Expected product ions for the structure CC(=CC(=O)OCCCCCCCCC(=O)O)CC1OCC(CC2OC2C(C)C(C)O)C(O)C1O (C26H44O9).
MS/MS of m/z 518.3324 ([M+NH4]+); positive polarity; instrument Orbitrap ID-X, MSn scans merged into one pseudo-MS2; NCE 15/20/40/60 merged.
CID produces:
m/z | Height | annotation
:--- | :--- | :---
327.1799 | 1.00 | C17H27O6+
309.1695 | 0.75 | C17H25O5+
291.1589 | 0.53 | C17H23O4+
265.1428 | 0.40 | C15H21O4+
83.0489 | 0.35 | C5H7O+
69.0333 | 0.32 | C4H5O+
81.0696 | 0.27 | C6H9+
93.0696 | 0.26 | C7H9+
